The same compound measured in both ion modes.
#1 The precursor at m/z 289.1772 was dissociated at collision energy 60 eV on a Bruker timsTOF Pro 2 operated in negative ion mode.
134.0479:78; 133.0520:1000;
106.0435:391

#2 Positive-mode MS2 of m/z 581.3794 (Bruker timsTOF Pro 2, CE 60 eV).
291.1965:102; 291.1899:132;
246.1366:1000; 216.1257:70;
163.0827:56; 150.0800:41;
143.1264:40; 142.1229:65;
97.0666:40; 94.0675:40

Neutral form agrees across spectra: 290.1845 from 289.1772 as [M-H]-; 290.1861 from 581.3794 as [2M+H]+.
Question: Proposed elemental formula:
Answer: C14H22N6O
Question: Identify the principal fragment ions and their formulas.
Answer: from the [M-H]- precursor, 134.0479 C5H4N5-, 133.0520 C6H5N4-
Question: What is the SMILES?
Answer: Cc1nnc2ccc(NCC3(N(C)C)CCOCC3)nn12
Question: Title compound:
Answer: N-{[4-(dimethylamino)oxan-4-yl]methyl}-3-methyl-[1,2,4]triazolo[4,3-b]pyridazin-6-amine
